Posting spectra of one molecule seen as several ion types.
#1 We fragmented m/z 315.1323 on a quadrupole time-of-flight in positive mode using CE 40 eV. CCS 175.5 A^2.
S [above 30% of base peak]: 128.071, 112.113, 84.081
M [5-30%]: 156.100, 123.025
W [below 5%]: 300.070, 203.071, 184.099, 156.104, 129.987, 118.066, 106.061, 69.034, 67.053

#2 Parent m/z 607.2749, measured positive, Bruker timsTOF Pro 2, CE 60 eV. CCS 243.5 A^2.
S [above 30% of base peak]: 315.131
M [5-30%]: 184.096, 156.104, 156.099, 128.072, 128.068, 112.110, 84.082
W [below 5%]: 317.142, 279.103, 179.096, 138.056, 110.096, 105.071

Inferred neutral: 292.1431 from 315.1323 as [M+Na]+, 292.1428 from 607.2749 as [2M+Na]+
What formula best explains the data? C15H20N2O4
Formula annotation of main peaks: from the [M+Na]+ precursor, 184.099 C9H14NO3+, 156.104 C8H14NO2+, 128.071 C6H10NO2+, 112.113 C7H14N+, 84.081 C5H10N+
Predicted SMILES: CCOC(=O)C1CCCN(C(=O)c2cc(C3CC3)on2)C1
